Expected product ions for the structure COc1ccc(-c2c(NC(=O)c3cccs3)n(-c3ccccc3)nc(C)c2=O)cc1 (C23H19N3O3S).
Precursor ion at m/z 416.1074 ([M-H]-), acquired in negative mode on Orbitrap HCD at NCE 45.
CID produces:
207.068|100
82.995|46
241.019|29
401.083|14
256.043|14
222.091|10
416.107|8
130.029|5
132.021|4
